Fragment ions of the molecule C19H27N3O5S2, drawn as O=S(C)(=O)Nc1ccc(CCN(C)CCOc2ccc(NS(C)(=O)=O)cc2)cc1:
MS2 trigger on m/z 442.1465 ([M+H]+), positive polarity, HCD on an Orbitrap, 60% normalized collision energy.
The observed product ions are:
BIG PEAKS (>30%):
120.0805; 198.0585; 119.0727; 118.0649
MID-SIZE PEAKS (5-30%):
91.0539; 107.0727; 44.0493; 121.0646; 58.0649
SMALL PEAKS (<5%):
92.0617; 71.0726; 106.0649; 176.1308
